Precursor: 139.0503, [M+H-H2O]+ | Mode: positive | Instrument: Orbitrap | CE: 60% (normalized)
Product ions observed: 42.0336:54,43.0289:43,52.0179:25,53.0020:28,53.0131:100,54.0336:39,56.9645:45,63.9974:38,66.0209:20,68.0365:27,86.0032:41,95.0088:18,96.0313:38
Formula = C6H8N2O3
Groups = carboxylic acid, methoxy, pyrazole
Smiles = COc1cc(C(=O)O)nn1C
